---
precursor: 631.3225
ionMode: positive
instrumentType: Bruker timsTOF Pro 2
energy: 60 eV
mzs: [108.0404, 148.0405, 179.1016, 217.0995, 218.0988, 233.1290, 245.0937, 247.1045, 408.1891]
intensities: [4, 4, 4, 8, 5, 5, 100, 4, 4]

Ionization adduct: [2M+H]+. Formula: C17H21N3O3. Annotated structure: COc1ccc(C(=O)N2CCCC2)cc1NCc1cc(C)on1.
